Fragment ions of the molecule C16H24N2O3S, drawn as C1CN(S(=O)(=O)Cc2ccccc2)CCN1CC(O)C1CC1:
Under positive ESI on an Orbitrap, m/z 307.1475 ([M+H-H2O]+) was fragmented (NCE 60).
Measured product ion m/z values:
44.0493 7
56.0492 2
58.0649 12
67.0539 8
70.0647 7
82.0648 5
91.0539 100
94.0647 4
95.0725 6
96.0804 5
97.0756 10
105.0696 4
106.0646 3
108.0805 4
110.0961 7
151.1226 3
